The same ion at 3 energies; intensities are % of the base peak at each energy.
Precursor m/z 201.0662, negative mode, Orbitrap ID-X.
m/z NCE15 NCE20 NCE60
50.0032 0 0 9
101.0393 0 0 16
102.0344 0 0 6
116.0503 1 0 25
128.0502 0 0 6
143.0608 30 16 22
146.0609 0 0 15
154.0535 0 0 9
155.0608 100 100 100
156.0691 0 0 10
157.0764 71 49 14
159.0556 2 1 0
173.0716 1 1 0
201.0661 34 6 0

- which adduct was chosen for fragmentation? [M-H]-
- Fragment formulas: 157.0764 C10H9N2-; 156.0691 C10H8N2-; 155.0608 C10H7N2-; 143.0608 C9H7N2-
- what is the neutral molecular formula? C11H10N2O2
- Structural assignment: O=C(O)Cn1cncc1-c1ccccc1
